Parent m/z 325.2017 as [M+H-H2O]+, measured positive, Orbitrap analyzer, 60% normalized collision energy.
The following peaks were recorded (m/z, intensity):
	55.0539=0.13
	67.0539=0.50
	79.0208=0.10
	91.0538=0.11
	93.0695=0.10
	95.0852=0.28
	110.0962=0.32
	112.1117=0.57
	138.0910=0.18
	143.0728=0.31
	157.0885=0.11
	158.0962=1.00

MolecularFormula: C19H26N4O2
Give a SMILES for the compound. Cc1ccc(-n2nnc(CC(=O)N3CCCC3C(C)(C)O)c2C)cc1
